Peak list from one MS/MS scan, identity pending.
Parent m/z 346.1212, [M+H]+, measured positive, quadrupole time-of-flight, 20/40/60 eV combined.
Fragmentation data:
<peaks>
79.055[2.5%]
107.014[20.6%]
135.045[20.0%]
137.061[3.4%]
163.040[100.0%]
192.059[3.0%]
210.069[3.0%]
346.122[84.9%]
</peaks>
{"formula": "C19H20ClNO3", "smiles": "CCc1ccc(Cl)c(CC)c1NC(=O)c1ccc2c(c1)OCCO2"}
